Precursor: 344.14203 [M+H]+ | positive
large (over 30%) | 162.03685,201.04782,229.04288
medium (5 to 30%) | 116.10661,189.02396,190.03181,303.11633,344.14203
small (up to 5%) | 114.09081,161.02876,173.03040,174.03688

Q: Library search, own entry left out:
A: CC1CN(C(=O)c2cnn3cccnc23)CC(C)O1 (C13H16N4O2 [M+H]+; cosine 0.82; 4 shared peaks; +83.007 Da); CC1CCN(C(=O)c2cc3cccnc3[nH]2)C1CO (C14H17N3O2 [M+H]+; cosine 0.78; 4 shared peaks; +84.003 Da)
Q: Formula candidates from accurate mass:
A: C18H21N3O2S (-2.0 ppm), C19H22NO3P (+3.0 ppm), C14H24ClF2NO4 (-4.2 ppm); 32 CHNOPSFCl formulas within 5 ppm
Q: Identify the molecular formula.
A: C18H21N3O2S
Q: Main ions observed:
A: 229.04288 C12H9N2OS+; 201.04782 C11H9N2S+; 162.03685 C9H8NS+
Q: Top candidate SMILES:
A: CC1CN(C(=O)Cn2cc(SCC#N)c3ccccc32)CC(C)O1
Q: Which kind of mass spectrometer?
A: Orbitrap ID-X
Q: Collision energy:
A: NCE 30%
